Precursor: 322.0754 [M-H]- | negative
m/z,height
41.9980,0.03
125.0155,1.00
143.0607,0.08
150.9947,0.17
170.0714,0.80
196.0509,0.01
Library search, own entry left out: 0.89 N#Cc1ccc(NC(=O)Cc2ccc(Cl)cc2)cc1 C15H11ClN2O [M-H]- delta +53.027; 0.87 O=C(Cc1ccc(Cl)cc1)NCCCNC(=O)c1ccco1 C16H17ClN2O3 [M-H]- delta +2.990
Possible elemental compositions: C15H17NO5S (-0.2 ppm), C18H14ClN3O (+0.4 ppm), C8H12ClF2N9O (+1.7 ppm), C12H15F2NO7 (+3.2 ppm), C16H13N5OS (-4.3 ppm); 32 CHNOPSFCl formulas within 5 ppm
So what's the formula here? C18H14ClN3O
Write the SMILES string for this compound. n1cc(NC(=O)Cc2ccc(Cl)cc2)cnc1-c1ccccc1
Instrument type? Orbitrap ID-X
Which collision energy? NCE 60%
